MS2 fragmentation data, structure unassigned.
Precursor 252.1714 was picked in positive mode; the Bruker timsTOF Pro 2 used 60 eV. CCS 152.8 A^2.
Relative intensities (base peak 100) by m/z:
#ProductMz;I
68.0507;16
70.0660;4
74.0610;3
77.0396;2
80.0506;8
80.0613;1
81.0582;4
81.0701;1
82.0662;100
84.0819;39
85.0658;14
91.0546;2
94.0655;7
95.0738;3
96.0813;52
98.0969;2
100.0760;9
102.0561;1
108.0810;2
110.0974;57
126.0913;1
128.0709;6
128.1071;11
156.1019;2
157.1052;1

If [M+H]+ is correct, the neutral compound is 252.1714 - 1.0073 = 251.1641 Da.
Entry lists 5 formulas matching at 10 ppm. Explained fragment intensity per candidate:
C10H22FN3O3 -1.6 ppm, 10%
C13H21N3O2 +3.0 ppm, 28%
C11H26NO3P -3.6 ppm, 7%
C12H26ClNO2 -4.3 ppm, 0%
C8H22ClN7 +6.4 ppm, 1%
Most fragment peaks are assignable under C13H21N3O2, so it is kept (+3.0 ppm, RDBE 5).
Fragment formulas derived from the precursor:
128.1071 C7H14NO+, loss of C6H8N2O
110.0974 C7H12N+, loss of C6H10N2O2
100.0760 C5H10NO+, loss of C8H12N2O
96.0813 C6H10N+, loss of C7H12N2O2
94.0655 C6H8N+, loss of C7H14N2O2
84.0819 C5H10N+, loss of C8H12N2O2; tetrahydropyridinium (piperidine type)
82.0662 C5H8N+, loss of C8H14N2O2
80.0506 C5H6N+, loss of C8H16N2O2
68.0507 C4H6N+, loss of C9H16N2O2
Candidate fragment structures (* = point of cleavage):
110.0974 *C1CCCN(C(*)C)C1
84.0819 *C1CCCN(*)C1
82.0662 *C1CCCN(*)C1
80.0506 *C1CCCN(*)C1
Formula C13H21N3O2 - structure Cc1cc(C)n(C2CCCN(C(C)C(=O)O)C2)n1.
